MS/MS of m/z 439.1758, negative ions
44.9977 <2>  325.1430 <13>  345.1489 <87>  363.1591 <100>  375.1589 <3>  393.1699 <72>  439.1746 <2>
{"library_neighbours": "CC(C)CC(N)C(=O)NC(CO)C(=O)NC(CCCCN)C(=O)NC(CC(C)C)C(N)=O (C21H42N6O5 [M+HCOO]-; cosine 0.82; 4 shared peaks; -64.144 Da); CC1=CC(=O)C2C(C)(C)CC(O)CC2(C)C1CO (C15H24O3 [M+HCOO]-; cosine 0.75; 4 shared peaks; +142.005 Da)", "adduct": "[M+HCOO]-", "neutral_mass": "394.1792", "candidate_formulas": "C18H19FN10 (-0.6 ppm), C17H29ClF2N4S (+1.6 ppm), C21H27FO6 (-4.0 ppm); 51 CHNOPSFCl formulas within 5 ppm", "formula": "C21H27FO6", "precursor_ion": "C22H28FO8-", "fragments": "393.1699 C21H26FO6-; 375.1589 C21H24FO5-; 363.1591 C20H24FO5-; 345.1489 C20H22FO4-; 325.1430 C20H21O4-", "neutral_losses": "CH2O2 (formic acid from the adduct) to 393.1699", "class": "Lipids and lipid-like molecules > Steroids and steroid derivatives > Hydroxysteroids", "smiles": "CC12C=CC(=O)C=C1CCC1C3CC(O)C(O)(C(=O)CO)C3(C)CC(O)C12F", "name": "triamcinolone", "instrument": "Orbitrap ID-X", "collision_energy": "15% (normalized)"}
